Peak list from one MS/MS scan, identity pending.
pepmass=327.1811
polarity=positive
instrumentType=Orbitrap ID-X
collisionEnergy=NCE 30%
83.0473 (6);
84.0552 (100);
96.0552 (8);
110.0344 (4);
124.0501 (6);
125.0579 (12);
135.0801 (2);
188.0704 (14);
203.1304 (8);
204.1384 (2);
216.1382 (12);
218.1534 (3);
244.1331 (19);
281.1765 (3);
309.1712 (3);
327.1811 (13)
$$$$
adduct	[M+H]+
neutral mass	326.1743
formula	C18H22N4O2
smiles	c1(NC(=O)COc2cccc3c2ccn3CCC(C)C)ncc[nH]1
